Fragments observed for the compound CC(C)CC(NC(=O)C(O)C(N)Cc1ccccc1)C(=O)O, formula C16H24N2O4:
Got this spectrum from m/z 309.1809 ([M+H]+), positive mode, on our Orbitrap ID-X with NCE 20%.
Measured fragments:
tall (> 30 %) at m/z 120.0803 [C8H10N+].
medium (5–30 %) at m/z 144.1015 [C7H14NO2+]	309.1810 [C16H25N2O4+].
short (≤ 5 %) at m/z 86.0960 [C5H12N+]	132.1015 [C6H14NO2+]	190.1070 [C8H16NO4+].
